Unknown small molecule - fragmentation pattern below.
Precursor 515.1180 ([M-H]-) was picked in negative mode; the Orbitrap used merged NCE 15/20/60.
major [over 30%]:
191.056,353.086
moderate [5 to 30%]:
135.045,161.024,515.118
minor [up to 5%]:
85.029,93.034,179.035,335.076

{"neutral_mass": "516.1268", "precursor_ion": "C25H23O12-", "neutral_losses": "C9H6O3 (a caffeoyl unit) to 353.086", "diagnostic_ions": "191.056 = quinate; 179.035 = caffeate", "formula": "C25H24O12", "name": "Cynarin", "smiles": "O=C(C=Cc1ccc(O)c(O)c1)OC1CC(OC(=O)C=Cc2ccc(O)c(O)c2)(C(=O)O)CC(O)C1O"}
